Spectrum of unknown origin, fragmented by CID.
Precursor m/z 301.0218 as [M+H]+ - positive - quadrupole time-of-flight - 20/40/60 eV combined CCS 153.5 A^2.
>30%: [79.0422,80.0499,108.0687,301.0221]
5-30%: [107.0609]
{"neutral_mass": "300.0136", "precursor_ion": "C12H11ClFN2O2S+", "fragments": "108.0687 C6H8N2+, 107.0609 C6H7N2+, 80.0499 C5H6N+, 79.0422 C5H5N+", "formula": "C12H10ClFN2O2S", "rdbe": "8", "groups": "sulfonamide, benzene ring, pyridine, aryl fluoride, aryl chloride", "smiles": "n1ccccc1N(C)S(=O)(=O)c1ccc(F)cc1Cl"}
